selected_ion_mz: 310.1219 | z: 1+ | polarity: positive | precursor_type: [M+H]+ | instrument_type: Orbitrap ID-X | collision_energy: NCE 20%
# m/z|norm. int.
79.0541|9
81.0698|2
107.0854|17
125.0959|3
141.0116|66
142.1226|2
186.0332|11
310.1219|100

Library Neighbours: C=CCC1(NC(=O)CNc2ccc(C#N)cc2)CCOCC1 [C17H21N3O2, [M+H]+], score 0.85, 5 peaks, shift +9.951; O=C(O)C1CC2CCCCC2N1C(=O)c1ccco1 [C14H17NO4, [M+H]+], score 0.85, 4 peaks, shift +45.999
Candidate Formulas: C14H19N3O3S (-0.3 ppm), C12H21F2N3S2 (+0.4 ppm), C14H16F5NO (-1.9 ppm), C15H12FN7 (+2.6 ppm), C11H20FN3O4S (-4.0 ppm); 18 CHNOPSFCl formulas within 5 ppm
Formula: C14H19N3O3S
Fragments: 186.0332 C6H8N3O2S+; 141.0116 C5H5N2OS+; 107.0854 C8H11+; 79.0541 C6H7+
Rdbe: 7
Smiles: O=C(Nc1cnc(C)s1)C(=O)NC1CC2CC(CO)CC21
